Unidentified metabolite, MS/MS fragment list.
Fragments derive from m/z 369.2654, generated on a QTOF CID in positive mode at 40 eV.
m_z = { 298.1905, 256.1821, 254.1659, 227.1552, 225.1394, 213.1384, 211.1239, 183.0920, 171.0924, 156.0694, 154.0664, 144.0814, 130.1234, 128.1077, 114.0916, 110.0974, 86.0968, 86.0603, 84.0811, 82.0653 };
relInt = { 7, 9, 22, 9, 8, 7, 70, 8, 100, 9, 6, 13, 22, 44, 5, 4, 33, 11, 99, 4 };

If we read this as [M+H]+, the neutral should be 369.2654 - 1.0073 = 368.2581 Da.
Formula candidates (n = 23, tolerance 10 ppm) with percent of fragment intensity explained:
C22H32N4O +1.4 ppm, 100%
C12H30F2N10O +2.5 ppm, 74%
C14H36N6O3S +3.2 ppm, 60%
C15H29FN10 +5.6 ppm, 57%
The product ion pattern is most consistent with C22H32N4O (mass error +1.4 ppm, RDBE 9).
Can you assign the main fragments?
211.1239 C14H15N2+, loss of C8H18N2O
171.0924 C11H11N2+, loss of C11H22N2O
128.1077 C7H14NO+, loss of C15H19N3
86.0968 C5H12N+, loss of C17H21N3O
84.0811 C5H10N+, loss of C17H23N3O
Formula C22H32N4O - structure CN(CC(O)CN1Cc2cnn(-c3ccccc3)c2CC(C)(C)C1)C1CC1.
